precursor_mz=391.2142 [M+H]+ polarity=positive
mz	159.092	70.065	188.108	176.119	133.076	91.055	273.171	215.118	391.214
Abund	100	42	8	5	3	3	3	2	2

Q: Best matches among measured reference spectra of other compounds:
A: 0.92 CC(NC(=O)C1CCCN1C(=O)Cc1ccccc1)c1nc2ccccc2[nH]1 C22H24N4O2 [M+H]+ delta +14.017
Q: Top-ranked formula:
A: C23H26N4O2
Q: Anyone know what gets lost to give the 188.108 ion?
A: C11H13N3O
Q: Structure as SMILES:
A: CC(NC(=O)C1CCCN1C(=O)Cc1ccccc1)c1nc2ccccc2n1C
Q: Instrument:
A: Bruker timsTOF Pro 2
Q: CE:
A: 40 eV
Q: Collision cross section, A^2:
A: 190.2
